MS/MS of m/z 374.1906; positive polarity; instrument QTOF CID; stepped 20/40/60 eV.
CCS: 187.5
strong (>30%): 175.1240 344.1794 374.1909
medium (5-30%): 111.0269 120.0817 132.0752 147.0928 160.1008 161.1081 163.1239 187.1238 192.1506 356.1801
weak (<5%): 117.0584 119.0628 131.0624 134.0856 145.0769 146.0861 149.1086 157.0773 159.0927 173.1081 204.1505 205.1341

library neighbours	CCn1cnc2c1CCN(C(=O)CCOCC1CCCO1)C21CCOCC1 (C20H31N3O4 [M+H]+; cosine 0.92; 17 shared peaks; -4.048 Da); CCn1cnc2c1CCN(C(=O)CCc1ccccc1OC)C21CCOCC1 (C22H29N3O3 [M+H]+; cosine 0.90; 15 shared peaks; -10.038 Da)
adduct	[M+H]+
candidate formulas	C20H27N3O2S (+2.5 ppm), C16H27N3O7 (-4.2 ppm), C12H26ClF2N7O2 (+7.7 ppm), C13H32N3O5PS (+8.8 ppm); 67 CHNOPSFCl formulas within 10 ppm
formula	C20H27N3O2S
fragments	356.1801 C20H26N3OS+, 344.1794 C19H26N3OS+, 187.1238 C12H15N2+, 175.1240 C11H15N2+, 111.0269 C6H7S+
smiles	CCn1cnc2c1CCN(C(=O)CCc1ccc(C)s1)C21CCOCC1
